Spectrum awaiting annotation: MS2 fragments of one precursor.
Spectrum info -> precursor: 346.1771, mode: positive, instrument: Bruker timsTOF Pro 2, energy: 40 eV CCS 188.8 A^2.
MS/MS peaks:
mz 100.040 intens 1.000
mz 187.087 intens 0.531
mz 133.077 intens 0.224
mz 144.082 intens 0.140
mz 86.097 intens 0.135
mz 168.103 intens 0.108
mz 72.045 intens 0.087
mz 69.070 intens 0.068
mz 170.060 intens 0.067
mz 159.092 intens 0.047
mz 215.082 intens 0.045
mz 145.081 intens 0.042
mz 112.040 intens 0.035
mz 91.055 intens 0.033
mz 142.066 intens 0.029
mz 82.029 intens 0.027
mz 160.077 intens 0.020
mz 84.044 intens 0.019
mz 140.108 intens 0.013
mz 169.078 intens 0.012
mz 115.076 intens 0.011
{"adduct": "[M+H]+", "neutral_mass": "345.1689", "precursor_ion": "C18H24N3O4+", "fragments": "187.087 C11H11N2O+; 168.103 C9H14NO2+; 133.077 C8H9N2+; 100.040 C4H6NO2+; 86.097 C5H12N+", "formula": "C18H23N3O4", "rdbe": "9", "groups": "carboxylic acid; amide; benzene ring", "smiles": "Cc1ccc(-c2noc(CCC(=O)NC(C(=O)O)C(C)(C)C)n2)cc1"}
